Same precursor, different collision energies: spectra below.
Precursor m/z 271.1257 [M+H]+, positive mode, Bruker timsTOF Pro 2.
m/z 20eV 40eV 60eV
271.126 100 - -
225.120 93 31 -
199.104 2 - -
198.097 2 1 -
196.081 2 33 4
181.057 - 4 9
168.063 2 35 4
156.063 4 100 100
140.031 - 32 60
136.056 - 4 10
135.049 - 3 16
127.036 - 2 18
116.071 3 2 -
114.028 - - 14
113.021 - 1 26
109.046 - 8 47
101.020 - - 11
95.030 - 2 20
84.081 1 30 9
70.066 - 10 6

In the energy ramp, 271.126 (C13H17F2N2O2+) starts as the base peak and 156.063 (C8H8F2N+) ends as it.
- Fragment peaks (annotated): 225.120 C12H15F2N2+; 196.081 C10H10F2N2+; 168.063 C9H8F2N+; 156.063 C8H8F2N+; 140.031 C7H4F2N+; 136.056 C8H7FN+; 127.036 C7H5F2+; 114.028 C6H4F2+
- Provide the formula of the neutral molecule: C13H16F2N2O2
- Best-matching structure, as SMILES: CC(C(=O)O)N1CCN(c2cc(F)ccc2F)CC1
